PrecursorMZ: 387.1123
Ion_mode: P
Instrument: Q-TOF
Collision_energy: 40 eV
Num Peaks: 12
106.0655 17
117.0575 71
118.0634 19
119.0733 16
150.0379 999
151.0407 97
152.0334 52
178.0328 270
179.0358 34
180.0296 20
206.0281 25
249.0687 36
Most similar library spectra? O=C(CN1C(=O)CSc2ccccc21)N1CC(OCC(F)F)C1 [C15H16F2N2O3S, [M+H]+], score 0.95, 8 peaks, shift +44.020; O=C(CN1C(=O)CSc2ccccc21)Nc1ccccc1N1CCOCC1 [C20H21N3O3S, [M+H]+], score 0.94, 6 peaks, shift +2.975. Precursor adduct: [M+H]+. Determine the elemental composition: C18H18N4O4S. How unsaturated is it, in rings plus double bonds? 12. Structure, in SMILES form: O=C(CN1C(=O)CSc2ccccc21)NCCNc1ccccc1[N+](=O)[O-].
